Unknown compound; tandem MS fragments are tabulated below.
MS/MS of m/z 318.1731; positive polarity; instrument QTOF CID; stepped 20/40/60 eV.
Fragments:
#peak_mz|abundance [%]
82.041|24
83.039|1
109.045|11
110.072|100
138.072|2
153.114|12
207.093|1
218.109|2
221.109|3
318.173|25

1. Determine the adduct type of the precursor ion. [M+H]+
2. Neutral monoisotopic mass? 317.1652
3. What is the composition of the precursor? C16H21FN5O+
4. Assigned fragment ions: 221.109 C12H14FN2O+; 153.114 C7H13N4+; 110.072 C5H8N3+; 109.045 C7H6F+; 82.041 C3H4N3+
5. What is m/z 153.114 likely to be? C7H13N4+
6. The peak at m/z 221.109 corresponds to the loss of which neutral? C4H7N3
7. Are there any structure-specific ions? 109.045 = fluorobenzyl
8. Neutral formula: C16H20FN5O
9. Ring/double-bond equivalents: 9
10. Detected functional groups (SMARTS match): lactam, secondary amine, benzene ring, aryl fluoride
11. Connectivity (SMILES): CCn1ncc(CNC2CCN(Cc3ccc(F)cc3)C2=O)n1
12. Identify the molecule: 3-{[(2-ethyl-2H-1,2,3-triazol-4-yl)methyl]amino}-1-[(4-fluorophenyl)methyl]pyrrolidin-2-one
